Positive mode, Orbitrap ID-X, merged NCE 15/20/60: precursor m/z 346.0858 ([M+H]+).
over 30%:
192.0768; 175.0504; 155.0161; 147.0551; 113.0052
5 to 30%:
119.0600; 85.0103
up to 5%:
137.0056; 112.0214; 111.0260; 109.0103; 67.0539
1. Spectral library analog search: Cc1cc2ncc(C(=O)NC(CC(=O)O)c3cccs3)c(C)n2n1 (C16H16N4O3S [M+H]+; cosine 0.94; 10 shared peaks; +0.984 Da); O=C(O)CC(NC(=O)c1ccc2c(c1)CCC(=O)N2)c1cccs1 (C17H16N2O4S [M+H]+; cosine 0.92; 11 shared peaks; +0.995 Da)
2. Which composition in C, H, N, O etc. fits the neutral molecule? C16H15N3O4S
3. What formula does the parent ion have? C16H16N3O4S+
4. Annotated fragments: 192.0768 C9H10N3O2+; 175.0504 C9H7N2O2+; 155.0161 C7H7O2S+; 147.0551 C8H7N2O+; 137.0056 C7H5OS+; 119.0600 C7H7N2+; 111.0260 C6H7S+; 85.0103 C4H5S+
5. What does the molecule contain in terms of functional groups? carboxylic acid; amide; benzene ring; thiophene; imidazole
6. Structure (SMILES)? C(=O)(Cn1c(=O)[nH]c2ccccc21)NC(CC(=O)O)c1cccs1
